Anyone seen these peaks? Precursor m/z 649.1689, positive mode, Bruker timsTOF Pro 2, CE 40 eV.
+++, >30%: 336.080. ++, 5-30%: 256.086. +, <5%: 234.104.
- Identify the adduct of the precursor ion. [2M+Na]+
- State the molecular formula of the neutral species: C13H16FN3O3S
- MS2 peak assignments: 256.086 C12H12FN3NaO+
- Determine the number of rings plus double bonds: 7
- Can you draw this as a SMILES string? CC(CS(C)(=O)=O)C(=O)Nc1nc2cc(F)ccc2n1C
